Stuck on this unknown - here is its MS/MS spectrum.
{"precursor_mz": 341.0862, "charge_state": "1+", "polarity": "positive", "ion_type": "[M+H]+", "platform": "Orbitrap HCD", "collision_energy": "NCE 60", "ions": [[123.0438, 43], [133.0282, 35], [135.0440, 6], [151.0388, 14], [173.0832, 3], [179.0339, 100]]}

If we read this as [M+H]+, the neutral should be 341.0862 - 1.0073 = 340.0789 Da.
5 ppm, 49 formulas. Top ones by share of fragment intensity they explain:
C15H16O9 -1.5 ppm, 98%
C11H12F4N4O4 -1.6 ppm, 100%
C10H13N8O4P -2.4 ppm, 100%
Candidate C15H16O9 preferred (-1.5 ppm, RDBE 8); candidates such as C11H12F4N4O4 achieve the same coverage only with more heteroatom kinds.
So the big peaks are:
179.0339 C9H7O4+, loss of an anhydrohexose (C6H10O5)
151.0388 C8H7O3+, loss of C7H10O6
135.0440 C8H7O2+, loss of C7H10O7
133.0282 C8H5O2+, loss of C7H12O7
The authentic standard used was Cichoriin, C15H16O9, SMILES O(c1cc2oc(=O)ccc2cc1O)C1OC(CO)C(O)C(O)C1O.
Family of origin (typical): Asteraceae
